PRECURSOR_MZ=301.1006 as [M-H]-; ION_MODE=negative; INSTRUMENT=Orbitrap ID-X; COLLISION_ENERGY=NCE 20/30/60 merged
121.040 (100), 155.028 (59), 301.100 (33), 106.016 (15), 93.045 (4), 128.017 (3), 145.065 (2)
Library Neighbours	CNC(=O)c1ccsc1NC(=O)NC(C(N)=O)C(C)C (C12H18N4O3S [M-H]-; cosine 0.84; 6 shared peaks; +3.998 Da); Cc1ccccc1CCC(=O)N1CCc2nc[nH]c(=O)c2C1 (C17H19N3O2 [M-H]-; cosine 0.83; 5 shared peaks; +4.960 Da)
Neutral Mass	302.1089
Formula	C16H18N2O2S
Fragments	155.028 C6H7N2OS-
Smiles	O=C(NC)c1ccsc1NC(=O)Cc1ccc(C)cc1C
